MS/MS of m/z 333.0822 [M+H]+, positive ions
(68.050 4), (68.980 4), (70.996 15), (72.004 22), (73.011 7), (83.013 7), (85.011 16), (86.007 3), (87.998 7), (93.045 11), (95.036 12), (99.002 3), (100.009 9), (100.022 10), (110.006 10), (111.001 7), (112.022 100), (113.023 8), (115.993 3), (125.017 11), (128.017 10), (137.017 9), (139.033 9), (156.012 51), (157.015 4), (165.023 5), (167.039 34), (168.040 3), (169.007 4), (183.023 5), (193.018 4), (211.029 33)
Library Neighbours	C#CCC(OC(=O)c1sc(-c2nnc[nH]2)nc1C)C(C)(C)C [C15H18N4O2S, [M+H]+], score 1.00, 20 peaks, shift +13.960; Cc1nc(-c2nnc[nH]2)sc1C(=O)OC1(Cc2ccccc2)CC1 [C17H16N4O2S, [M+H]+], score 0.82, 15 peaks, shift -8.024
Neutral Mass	332.0743
Formula	C15H13FN4O2S
Fragments	193.018 C7H5N4OS+, 165.023 C6H5N4S+, 128.017 C5H6NOS+, 110.006 C5H4NS+, 100.022 C4H6NS+
Smiles	Cc1nc(-c2nnc[nH]2)sc1C(=O)OC(C)c1cccc(F)c1
Instrument	Bruker timsTOF Pro 2
Collision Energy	60 eV
Ccs	180.1
